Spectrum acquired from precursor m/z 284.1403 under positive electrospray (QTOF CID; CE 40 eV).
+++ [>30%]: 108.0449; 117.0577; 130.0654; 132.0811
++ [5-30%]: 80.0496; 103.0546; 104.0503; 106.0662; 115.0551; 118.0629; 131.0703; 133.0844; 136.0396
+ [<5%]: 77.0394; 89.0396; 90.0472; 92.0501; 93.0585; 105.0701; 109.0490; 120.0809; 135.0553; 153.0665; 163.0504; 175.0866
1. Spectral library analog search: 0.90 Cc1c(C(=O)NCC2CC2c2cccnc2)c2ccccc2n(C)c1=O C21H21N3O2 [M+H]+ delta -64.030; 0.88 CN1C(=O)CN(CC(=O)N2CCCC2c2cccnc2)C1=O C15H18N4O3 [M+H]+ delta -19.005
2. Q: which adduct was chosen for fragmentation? [M+H]+
3. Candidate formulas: C16H17N3O2 (+3.3 ppm), C13H21ClF3N (+5.5 ppm), C8H22ClN7S (-5.5 ppm), C8H21N5O4S (+5.6 ppm), C13H21N3O2S (-8.6 ppm); 20 CHNOPSFCl formulas within 10 ppm
4. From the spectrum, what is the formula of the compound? C16H17N3O2
5. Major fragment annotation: 136.0396 C7H6NO2+, 132.0811 C9H10N+, 130.0654 C9H8N+, 117.0577 C8H7N+, 115.0551 C9H7+, 108.0449 C6H6NO+, 104.0503 C7H6N+, 80.0496 C5H6N+
6. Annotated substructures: amide, pyridine
7. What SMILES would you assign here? C(=O)(NCC1(c2ccncc2)CC1)c1cc(C)cc(O)n1
8. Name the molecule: 6-hydroxy-4-methyl-N-{[1-(pyridin-4-yl)cyclopropyl]methyl}pyridine-2-carboxamide
